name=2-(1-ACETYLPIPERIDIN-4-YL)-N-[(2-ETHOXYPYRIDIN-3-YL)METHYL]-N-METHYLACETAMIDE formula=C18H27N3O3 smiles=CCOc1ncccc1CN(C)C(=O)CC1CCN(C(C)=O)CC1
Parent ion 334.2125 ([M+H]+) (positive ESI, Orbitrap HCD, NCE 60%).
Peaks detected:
msms = [(80.0490, 23), (83.0851, 4), (99.0913, 19), (108.0439, 100), (110.0596, 37), (126.0909, 9), (136.0753, 31), (185.0708, 5)]
